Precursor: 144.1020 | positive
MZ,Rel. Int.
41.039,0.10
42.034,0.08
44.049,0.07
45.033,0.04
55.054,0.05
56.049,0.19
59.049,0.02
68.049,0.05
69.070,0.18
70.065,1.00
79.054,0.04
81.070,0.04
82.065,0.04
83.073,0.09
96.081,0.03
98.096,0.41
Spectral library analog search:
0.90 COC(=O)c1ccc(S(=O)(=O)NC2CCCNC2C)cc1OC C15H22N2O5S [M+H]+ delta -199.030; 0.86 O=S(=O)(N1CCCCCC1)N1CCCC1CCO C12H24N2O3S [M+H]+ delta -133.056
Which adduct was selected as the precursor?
[M+H]+
Formulas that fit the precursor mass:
C7H13NO2 (+0.7 ppm)
Elemental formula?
C7H13NO2
Annotate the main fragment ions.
98.096 C6H12N+; 83.073 C5H9N+; 70.065 C4H8N+; 69.070 C5H9+; 56.049 C3H6N+; 44.049 C2H6N+; 42.034 C2H4N+; 41.039 C3H5+
Functional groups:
carboxylic acid, secondary amine, piperidine
Structure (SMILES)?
CC1(C(=O)O)CCCNC1
Instrument:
Orbitrap ID-X
Which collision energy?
NCE 60%
